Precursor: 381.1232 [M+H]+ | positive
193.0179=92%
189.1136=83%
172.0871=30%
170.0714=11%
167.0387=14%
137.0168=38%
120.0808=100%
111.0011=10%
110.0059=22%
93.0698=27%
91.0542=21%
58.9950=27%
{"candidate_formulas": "C15H28Cl2F2O2S (+1.1 ppm), C17H16N8OS (-2.2 ppm), C10H22F2N4O7S (-4.7 ppm); 78 CHNOPSFCl formulas within 5 ppm", "formula": "C17H16N8OS", "diagnostic_ions": "91.0542 = benzyl/tropylium", "smiles": "O=C(NCc1ccccc1Cn1cncn1)Nc1cn[nH]c1-c1nccs1", "instrument": "Orbitrap ID-X, MSn scans merged into one pseudo-MS2", "collision_energy": "merged NCE 15/20/40/60"}
